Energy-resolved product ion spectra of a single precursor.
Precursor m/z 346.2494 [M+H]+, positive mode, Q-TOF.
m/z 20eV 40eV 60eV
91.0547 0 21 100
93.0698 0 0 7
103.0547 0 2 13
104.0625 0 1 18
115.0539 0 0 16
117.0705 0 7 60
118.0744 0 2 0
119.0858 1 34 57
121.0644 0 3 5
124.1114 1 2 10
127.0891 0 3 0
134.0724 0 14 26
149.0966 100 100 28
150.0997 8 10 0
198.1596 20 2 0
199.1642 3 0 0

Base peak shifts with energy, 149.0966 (C10H13O+) first, then 91.0547 (C7H7+) at the top of the ramp.
- What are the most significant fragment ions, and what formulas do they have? 198.1596 C10H20N3O+, 149.0966 C10H13O+, 134.0724 C7H8N3+, 119.0858 C9H11+, 117.0705 C9H9+, 115.0539 C9H7+, 104.0625 C8H8+, 103.0547 C8H7+
- Which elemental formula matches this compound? C20H31N3O2
- Any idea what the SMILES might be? COc1ccc(C)cc1C(C)NCC(=O)NC1CCN(C2CC2)CC1
